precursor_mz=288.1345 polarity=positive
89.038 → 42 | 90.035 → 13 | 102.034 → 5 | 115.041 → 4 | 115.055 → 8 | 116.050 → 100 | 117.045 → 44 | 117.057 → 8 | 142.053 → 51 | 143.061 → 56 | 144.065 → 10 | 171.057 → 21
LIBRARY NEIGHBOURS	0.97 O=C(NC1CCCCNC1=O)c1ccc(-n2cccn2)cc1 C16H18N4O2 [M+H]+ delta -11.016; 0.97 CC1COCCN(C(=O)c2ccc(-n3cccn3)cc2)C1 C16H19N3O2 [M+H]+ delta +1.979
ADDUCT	[M+H]+
NEUTRAL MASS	287.1270
FORMULA	C15H17N3O3
GROUPS	carboxylic acid; amide; benzene ring; pyrazole
SMILES	CC(NC(=O)c1ccc(-n2cccn2)cc1)C(C)C(=O)O
INSTRUMENT	Bruker timsTOF Pro 2
COLLISION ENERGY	60 eV
CCS	167.9
